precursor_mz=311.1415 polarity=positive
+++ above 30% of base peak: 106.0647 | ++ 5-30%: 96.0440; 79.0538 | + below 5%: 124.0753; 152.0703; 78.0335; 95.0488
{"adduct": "[M+H]+", "formula": "C15H22N2O3S", "smiles": "CCc1cccnc1C(=O)N1CCCC(S(C)(=O)=O)CC1", "instrument": "Orbitrap ID-X", "collision_energy": "NCE 60%"}
